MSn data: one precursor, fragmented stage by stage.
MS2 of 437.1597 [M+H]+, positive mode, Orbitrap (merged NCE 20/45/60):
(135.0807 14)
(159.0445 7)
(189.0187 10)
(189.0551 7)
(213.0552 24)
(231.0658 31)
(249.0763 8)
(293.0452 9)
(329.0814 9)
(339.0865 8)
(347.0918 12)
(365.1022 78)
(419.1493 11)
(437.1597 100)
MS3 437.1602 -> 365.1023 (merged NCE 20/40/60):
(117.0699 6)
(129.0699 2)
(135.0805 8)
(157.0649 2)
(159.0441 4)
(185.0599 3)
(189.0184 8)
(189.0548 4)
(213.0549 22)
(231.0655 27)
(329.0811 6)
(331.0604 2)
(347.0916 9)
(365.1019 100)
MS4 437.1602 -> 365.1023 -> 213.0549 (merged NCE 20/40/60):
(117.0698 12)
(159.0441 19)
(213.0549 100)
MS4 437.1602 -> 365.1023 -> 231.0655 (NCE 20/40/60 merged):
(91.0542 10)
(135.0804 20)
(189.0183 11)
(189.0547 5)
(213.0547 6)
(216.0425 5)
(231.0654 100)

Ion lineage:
C25H25O7+ -(C4H8O)-> C21H17O6+ -(C8H8O3)-> C13H9O3+
C25H25O7+ -(C4H8O)-> C21H17O6+ -(C8H6O2)-> C13H11O4+
FORMULA	C25H24O7
NP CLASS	Shikimates and Phenylpropanoids / Isoflavonoids
NAME	Erysenegalensein J
SMILES	CC(C)=CCc1c2c(c(O)c3c1OC1Oc4cc(O)ccc4C1(O)C3=O)C=CC(C)(C)O2
